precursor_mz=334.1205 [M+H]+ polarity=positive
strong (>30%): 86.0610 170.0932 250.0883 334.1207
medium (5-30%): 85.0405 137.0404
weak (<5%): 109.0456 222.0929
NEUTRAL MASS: 333.1125
FORMULA: C16H16FN3O4
DIAGNOSTIC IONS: 109.0456 = fluorobenzyl
SMILES: Cc1nnc(C2COCCN2C(=O)C2Cc3cc(F)ccc3O2)o1
NAME: 4-(5-fluoro-2,3-dihydro-1-benzofuran-2-carbonyl)-3-(5-methyl-1,3,4-oxadiazol-2-yl)morpholine
INSTRUMENT: Bruker timsTOF Pro 2
COLLISION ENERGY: 20 eV
CCS: 171.9
